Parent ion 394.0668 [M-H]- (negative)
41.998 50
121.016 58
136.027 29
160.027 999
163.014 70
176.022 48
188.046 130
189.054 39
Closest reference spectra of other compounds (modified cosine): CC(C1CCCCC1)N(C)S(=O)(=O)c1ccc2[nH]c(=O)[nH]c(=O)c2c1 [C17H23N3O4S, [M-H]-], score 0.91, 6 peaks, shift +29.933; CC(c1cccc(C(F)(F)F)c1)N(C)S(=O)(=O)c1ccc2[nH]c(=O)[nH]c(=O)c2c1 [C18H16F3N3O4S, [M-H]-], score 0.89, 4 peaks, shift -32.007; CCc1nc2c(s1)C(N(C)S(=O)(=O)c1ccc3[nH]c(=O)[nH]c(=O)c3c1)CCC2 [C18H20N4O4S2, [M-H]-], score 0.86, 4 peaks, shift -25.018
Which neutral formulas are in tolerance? C10H18ClF3N5O4P (+0.9 ppm), C14H19ClF5NO2S (-1.1 ppm), C17H15F2N3O4S (-2.7 ppm), C16H13F3N5O2P (-4.6 ppm); 92 CHNOPSFCl formulas within 5 ppm
What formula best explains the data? C17H15F2N3O4S
What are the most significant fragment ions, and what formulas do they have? 160.027 C8H4N2O2-; 41.998 CNO-
Telltale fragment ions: 41.998 = cyanate
Structure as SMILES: CC(c1cc(F)ccc1F)N(C)S(=O)(=O)c1ccc2[nH]c(=O)[nH]c(=O)c2c1
Which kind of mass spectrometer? Orbitrap ID-X
Energy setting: 60% (normalized)
